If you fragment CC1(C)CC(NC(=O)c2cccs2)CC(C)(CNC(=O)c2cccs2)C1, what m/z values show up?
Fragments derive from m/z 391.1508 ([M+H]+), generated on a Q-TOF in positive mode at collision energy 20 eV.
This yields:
mid (5-30%):
128.017 [C5H6NOS+], 137.133 [C10H17+], 140.017 [C6H6NOS+], 154.160 [C10H20N+], 307.148 [C16H23N2O2S+]
high (30-100%):
264.142 [C15H22NOS+], 391.152 [C20H27N2O2S2+]
Ion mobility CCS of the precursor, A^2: 191.2
